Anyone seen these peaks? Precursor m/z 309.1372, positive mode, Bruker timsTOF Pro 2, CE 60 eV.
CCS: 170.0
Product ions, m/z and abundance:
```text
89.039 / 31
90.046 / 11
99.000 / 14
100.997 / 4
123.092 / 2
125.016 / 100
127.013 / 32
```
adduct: [M+H]+
fragments: 125.016 C7H6Cl+; 90.046 C7H6+; 89.039 C7H5+
formula: C16H21ClN2O2
rdbe: 7
smiles: Cc1nn(CC(O)COCc2ccc(Cl)cc2)c(C)c1C
